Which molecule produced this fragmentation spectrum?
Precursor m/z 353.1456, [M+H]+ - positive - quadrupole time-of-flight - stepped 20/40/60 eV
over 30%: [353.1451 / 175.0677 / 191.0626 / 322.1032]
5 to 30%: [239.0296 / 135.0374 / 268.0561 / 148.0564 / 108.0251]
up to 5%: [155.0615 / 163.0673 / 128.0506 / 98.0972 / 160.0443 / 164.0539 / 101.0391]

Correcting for [M+H]+, the parent compound comes out at 353.1456 - 1.0073 = 352.1383 Da.
75 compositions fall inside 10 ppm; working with C16H21FN4O2S (+4.0 ppm; RDBE 8).
Main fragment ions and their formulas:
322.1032 C15H17FN3O2S+, loss of methylamine (CH5N)
268.0561 C11H11FN3O2S+, loss of C5H11N
239.0296 C10H8FN2O2S+, loss of C6H14N2
175.0677 C10H8FN2+, loss of C6H14N2O2S
163.0673 C9H8FN2+, loss of C7H14N2O2S
Rough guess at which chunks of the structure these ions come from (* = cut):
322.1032 *CC1CCCN1S(=O)(=O)c1ccc(-n2cc(C)cn2)c(F)c1
268.0561 *CN(*)S(=O)(=O)c1ccc(-n2cc(C)cn2)c(F)c1
239.0296 *S(=O)(=O)c1ccc(-n2cc(C)cn2)c(F)c1
175.0677 *c1ccc(-n2cc(C)cn2)c(F)c1
What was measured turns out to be CNCC1CCCN1S(=O)(=O)c1ccc(-n2cc(C)cn2)c(F)c1, i.e. C16H21FN4O2S.
Stereo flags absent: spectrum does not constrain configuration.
